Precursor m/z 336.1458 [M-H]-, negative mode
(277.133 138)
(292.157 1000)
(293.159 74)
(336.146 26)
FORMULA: C18H19N5O2
SMILES: Cc1nn(C)c2nc(C=Cc3ccnn3CC3CC3)cc(C(=O)O)c12
INSTRUMENT: Bruker timsTOF Pro 2
COLLISION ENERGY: stepped 20/40/60 eV
CCS: 192.7
